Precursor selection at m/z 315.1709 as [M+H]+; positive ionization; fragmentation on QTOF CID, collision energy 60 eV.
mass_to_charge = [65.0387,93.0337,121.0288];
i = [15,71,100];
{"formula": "C18H22N2O3", "groups": "amide; benzene ring", "smiles": "Cc1cc(CN(C)C(=O)c2ccc(OC3CCCC3)cc2)no1"}
